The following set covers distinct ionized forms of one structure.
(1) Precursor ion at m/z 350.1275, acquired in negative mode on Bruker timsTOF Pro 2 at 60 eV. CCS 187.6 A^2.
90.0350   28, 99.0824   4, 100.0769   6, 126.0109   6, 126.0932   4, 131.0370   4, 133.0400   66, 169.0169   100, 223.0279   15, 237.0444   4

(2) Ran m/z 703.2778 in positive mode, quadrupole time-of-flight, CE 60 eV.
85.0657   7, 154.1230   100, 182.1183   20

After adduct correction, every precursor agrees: 351.1348 from 350.1275 as [M-H]-; 351.1353 from 703.2778 as [2M+H]+.
{"formula": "C17H22ClN3O3", "fragments": "from the [2M+H]+ precursor, 182.1183 C10H16NO2+, 154.1230 C9H16NO+, 85.0657 C5H9O+", "smiles": "CC(C)(C)C(=O)N1CCCC1C(=O)Nc1ccc(C(N)=O)c(Cl)c1"}
